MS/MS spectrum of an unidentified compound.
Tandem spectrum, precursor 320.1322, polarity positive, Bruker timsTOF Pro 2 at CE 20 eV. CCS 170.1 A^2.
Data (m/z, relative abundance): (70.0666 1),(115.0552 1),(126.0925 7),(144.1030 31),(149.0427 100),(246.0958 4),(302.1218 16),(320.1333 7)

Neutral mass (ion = [M+H]+): 320.1322 - 1.0073 = 319.1249 Da.
Accurate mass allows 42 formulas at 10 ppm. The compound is C17H21NO3S (+2.2 ppm, 8 rings plus double bonds).
Working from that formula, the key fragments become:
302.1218 C17H20NO2S+, loss of water (H2O)
246.0958 C14H16NOS+, loss of C3H6O2 (methyl acetate or propionic acid)
149.0427 C9H9S+, loss of C8H13NO3
144.1030 C7H14NO2+, loss of C10H8OS
126.0925 C7H12NO+, loss of C10H10O2S
Candidate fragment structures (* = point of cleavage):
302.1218 *C(=O)C(C)CN(C(=O)C1SCCc2ccccc21)C1CC1
246.0958 *CN(C(=O)C1SCCc2ccccc21)C1CC1
149.0427 *C1SCCc2ccccc21
144.1030 *N(CC(C)C(=O)O)C1CC1
Annotated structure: 3-[N-cyclopropyl-1-(3,4-dihydro-1H-2-benzothiopyran-1-yl)formamido]-2-methylpropanoic acid (C17H21NO3S), CC(CN(C(=O)C1SCCc2ccccc21)C1CC1)C(=O)O
